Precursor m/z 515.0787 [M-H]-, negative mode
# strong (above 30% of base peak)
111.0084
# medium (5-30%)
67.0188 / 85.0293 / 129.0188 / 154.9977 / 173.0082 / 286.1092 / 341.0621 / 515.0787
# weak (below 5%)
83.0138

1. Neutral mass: 516.0874
2. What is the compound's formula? C20H23BCl2N2O9
3. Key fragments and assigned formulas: 129.0188 C5H5O4-, 111.0084 C5H3O3-, 85.0293 C4H5O2-, 83.0138 C4H3O2-, 67.0188 C4H3O-
4. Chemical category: Benzoic acids and derivatives
5. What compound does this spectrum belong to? Ixazomib
6. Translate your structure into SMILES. CC(C)CC(NC(=O)CNC(=O)c1cc(Cl)ccc1Cl)B1OC(=O)C(CC(=O)O)(CC(=O)O)O1
7. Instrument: Orbitrap ID-X
8. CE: merged NCE 20/30/60
